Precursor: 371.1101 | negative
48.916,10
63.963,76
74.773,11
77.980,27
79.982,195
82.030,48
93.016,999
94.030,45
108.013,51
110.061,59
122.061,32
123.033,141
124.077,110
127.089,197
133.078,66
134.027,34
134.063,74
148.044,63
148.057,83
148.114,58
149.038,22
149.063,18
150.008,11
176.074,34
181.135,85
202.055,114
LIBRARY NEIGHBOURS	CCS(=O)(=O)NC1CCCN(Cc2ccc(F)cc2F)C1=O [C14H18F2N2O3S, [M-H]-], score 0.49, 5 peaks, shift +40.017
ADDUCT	[M+HCOO]-
CANDIDATE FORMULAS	C12H20F2N2O4S (+2.2 ppm), C14H18F4O4 (-6.8 ppm), C11H18N8S2 (+7.1 ppm), C10H19F5N2O2S (+9.7 ppm); 63 CHNOPSFCl formulas within 10 ppm
FORMULA	C12H20F2N2O4S
FRAGMENTS	148.044 C5H10NO2S-; 134.063 C5H9FNO2-; 127.089 C6H11N2O-; 124.077 C7H10NO-; 110.061 C6H8NO-; 93.016 C3H3F2O-; 79.982 H2NO2S-; 63.963 O2S-
SMILES	CCS(=O)(=O)N1CCCC(C(=O)N2CC(O)(C(F)F)C2)C1
INSTRUMENT	Bruker timsTOF Pro 2
COLLISION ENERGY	60 eV
CCS	176.7
